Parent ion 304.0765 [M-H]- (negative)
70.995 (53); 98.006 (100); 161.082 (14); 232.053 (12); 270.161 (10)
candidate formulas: C9H18F2NO6P (-0.7 ppm), C14H15N3O3S (+1.2 ppm), C9H21FNO5PS (-8.0 ppm); 54 CHNOPSFCl formulas within 10 ppm
formula: C14H15N3O3S
smiles: Cc1ncsc1C(=O)N(CCC(=O)O)Cc1cccnc1
instrument: Bruker timsTOF Pro 2
collision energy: 40 eV
ccs: 180.1
